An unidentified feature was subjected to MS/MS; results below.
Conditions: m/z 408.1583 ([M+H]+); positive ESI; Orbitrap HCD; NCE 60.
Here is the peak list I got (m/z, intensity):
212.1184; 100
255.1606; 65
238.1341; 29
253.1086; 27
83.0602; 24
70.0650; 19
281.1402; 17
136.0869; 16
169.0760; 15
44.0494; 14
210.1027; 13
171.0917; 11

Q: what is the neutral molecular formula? C22H22ClN5O
Structure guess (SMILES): Cc1ccccc1-c1ccc(N2CCN(C(=O)Nc3ccccc3Cl)CC2)nn1
